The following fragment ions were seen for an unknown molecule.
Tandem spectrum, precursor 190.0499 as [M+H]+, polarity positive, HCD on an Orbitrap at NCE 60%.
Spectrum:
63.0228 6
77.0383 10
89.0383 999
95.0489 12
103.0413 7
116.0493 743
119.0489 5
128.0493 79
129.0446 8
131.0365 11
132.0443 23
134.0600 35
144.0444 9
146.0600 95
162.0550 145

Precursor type [M+H]+; M(neutral) = 190.0499 - 1.0073 = 189.0426 Da.
Got 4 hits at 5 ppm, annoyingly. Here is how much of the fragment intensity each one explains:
C10H7NO3 +0.2 ppm, 100%
C8H9F2NS +1.3 ppm, 47%
C5H8ClN5O +4.7 ppm, 0%
m/z 162.0550 fits C9H8NO2+ from C10H7NO3 but has no sub-formula in C8H9F2NS.
C10H7NO3 explains the most fragment signal, so it is taken as the formula (+0.2 ppm, 8 rings plus double bonds).
Subformula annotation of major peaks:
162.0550 C9H8NO2+, loss of carbon monoxide (CO)
146.0600 C9H8NO+, loss of carbon dioxide (CO2)
128.0493 C9H6N+, loss of CH2O3
116.0493 C8H6N+, loss of C2H2O3
The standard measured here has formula C10H7NO3 and structure O=C(O)c1ncc2ccccc2c1O.
Closely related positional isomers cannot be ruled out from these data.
